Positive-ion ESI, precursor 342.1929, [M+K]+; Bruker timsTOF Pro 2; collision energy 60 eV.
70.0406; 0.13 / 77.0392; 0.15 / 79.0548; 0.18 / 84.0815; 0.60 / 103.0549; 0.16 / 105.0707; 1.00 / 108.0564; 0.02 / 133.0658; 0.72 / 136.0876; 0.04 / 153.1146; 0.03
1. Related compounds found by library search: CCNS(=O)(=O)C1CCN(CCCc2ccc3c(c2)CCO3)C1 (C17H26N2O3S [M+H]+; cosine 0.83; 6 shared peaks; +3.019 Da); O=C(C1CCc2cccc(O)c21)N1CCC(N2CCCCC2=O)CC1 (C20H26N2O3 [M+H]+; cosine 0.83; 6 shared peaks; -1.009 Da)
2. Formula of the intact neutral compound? C18H29N3O
3. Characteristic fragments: 84.0815 = tetrahydropyridinium (piperidine type); 77.0392 = phenyl
4. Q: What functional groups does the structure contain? amide, tertiary amine, aniline nitrogen, benzene ring, piperidine
5. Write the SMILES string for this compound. CC(C)C(C)Nc1ccccc1CN1CCCC(C(N)=O)C1
